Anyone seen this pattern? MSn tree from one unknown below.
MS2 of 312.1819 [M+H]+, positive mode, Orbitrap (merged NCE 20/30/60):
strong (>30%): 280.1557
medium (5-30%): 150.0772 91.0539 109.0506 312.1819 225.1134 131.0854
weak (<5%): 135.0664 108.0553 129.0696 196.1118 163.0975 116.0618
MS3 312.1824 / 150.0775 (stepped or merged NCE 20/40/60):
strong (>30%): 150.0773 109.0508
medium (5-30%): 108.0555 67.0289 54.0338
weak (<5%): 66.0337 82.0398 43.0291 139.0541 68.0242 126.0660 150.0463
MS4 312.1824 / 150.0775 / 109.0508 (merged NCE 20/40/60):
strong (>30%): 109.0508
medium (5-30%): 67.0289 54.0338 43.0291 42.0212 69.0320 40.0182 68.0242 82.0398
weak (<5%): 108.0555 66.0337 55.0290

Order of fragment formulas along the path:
C17H22N5O+, minus C11H14O gives C6H8N5+, minus C2H3N gives C4H5N4+
1. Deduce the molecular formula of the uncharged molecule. C17H21N5O
2. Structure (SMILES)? CCC(CNc1cc(C)nc2ncnn12)(OC)c1ccccc1
